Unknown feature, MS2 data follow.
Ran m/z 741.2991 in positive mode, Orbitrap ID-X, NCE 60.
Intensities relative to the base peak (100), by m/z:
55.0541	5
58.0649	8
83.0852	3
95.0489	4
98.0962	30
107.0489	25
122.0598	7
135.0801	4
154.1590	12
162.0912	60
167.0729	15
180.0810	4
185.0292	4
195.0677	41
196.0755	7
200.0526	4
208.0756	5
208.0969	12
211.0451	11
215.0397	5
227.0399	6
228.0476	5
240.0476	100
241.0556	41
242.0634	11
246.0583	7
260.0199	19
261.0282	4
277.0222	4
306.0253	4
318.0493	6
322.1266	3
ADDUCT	[M+H]+
NEUTRAL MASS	740.2914
FORMULA	C37H48N4O8S2
RDBE	16
SMILES	CCCCC1(CCCC)CN(c2ccccc2)c2cc(SC)c(OCC(=O)NC(C(=O)NC(CC)C(=O)O)c3ccc(O)cc3)cc2S(=O)(=O)N1
NAME	Odevixibat
